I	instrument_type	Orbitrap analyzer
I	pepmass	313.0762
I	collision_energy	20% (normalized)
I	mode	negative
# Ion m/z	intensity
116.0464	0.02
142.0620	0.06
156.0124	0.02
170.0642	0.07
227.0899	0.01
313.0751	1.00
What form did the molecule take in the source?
[M-H]-
Give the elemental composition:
C15H14N4O2S
What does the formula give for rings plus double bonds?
11
